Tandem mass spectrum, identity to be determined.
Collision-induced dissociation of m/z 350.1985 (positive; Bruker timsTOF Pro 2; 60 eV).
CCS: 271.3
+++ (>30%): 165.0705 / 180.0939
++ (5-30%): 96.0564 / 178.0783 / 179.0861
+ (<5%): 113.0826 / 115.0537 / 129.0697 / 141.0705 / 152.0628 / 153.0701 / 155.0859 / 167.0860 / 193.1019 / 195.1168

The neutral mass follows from [M+H]+ as 350.1985 - 1.0073 = 349.1912 Da.
Formula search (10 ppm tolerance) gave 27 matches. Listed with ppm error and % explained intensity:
C17H24FN5O2 -0.5 ppm, 38%
C20H23N5O +2.8 ppm, 94%
C13H28N5O4P +9.5 ppm, 41%
The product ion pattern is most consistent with C20H23N5O (mass error +2.8 ppm, RDBE 12).
Working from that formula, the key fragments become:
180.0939 C14H12+, loss of C6H12N5O
179.0861 C14H11+, loss of C6H13N5O
178.0783 C14H10+, loss of C6H14N5O
96.0564 C4H6N3+, loss of C16H18N2O
Candidate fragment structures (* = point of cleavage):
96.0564 *Cc1nc(C)n[nH]1
So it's Cc1n[nH]c(CNC(=O)NC(c2ccccc2C)c2ccccc2C)n1, which fits C20H23N5O.
